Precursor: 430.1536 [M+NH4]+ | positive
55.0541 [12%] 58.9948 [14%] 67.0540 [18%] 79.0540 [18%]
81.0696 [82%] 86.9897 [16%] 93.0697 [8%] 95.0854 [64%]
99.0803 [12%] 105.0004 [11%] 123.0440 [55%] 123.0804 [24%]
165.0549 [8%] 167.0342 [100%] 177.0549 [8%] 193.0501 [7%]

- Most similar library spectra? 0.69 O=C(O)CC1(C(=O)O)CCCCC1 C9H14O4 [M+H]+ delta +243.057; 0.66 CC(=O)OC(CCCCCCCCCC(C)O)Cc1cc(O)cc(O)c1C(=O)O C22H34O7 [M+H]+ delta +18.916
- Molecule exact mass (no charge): 412.1192
- Formula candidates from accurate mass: C19H24O8S (+1.4 ppm), C21H21N2O5P (+2.3 ppm), C13H20N10O2S2 (-3.5 ppm); 104 CHNOPSFCl formulas within 5 ppm
- Suggest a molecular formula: C19H24O8S
- Which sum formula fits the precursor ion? C19H28NO8S+
- Product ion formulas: 105.0004 C3H5O2S+; 86.9897 C3H3OS+; 58.9948 C2H3S+
- what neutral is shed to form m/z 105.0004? C16H23NO6
- Compound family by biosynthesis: Polyketides; Macrolides
- What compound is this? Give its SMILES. CC1CCCC(SCC(O)C(=O)O)CC(=O)c2c(O)cc(O)cc2CC(=O)O1
- What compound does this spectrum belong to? Sumalarin C
- Which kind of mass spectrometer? Orbitrap ID-X
- Which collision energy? NCE 60%
